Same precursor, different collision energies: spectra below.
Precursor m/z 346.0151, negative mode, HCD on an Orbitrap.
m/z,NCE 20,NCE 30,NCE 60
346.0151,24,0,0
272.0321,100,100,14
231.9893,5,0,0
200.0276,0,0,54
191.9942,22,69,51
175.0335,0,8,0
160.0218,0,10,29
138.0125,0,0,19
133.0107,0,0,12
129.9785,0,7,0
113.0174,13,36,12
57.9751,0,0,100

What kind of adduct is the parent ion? [M-H]-. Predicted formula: C15H13N3OS3. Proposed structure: Cc1csc(NC(=O)CSc2nc(-c3ccccc3)cs2)n1.
